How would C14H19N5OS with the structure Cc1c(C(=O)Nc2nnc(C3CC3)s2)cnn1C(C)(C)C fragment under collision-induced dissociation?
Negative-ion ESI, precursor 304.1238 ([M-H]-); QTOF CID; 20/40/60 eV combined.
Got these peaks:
m/z 81.0463, 26 / 140.0282, 5 / 149.0469, 30 / 205.1098, 37 / 248.0613, 11 / 304.1248, 100
Collision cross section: 182.7
